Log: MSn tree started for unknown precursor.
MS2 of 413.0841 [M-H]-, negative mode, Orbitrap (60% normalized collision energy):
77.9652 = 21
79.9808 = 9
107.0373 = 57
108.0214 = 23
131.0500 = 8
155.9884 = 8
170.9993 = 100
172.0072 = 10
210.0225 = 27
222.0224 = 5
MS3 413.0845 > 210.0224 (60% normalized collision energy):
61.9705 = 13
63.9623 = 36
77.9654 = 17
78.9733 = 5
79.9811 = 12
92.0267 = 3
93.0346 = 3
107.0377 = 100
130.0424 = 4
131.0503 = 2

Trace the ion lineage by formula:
C17H21N2O6S2- -(C8H13NO3S)-> C9H8NO3S-
formula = C17H22N2O6S2
class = Benzenoids > Benzene and substituted derivatives
smiles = CC1(C)SCCN(S(=O)(=O)c2ccc(OCC#CCO)cc2)C1C(=O)NO
name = Apratastat
